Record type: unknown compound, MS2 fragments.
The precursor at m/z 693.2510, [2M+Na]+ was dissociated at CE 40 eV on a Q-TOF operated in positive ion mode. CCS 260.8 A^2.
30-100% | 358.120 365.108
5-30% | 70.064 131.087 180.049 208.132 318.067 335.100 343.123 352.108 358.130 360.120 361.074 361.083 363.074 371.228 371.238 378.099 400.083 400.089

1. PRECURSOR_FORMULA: C32H42N6NaO6S2+
2. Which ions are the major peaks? 358.120 C16H21N3NaO3S+, 70.064 C4H8N+
3. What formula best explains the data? C16H21N3O3S
4. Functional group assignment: amide; nitrile; sulfonamide; benzene ring; piperidine
5. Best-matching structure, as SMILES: CC(NS(=O)(=O)c1cccc(C#N)c1)C(=O)N1CCCCC1C
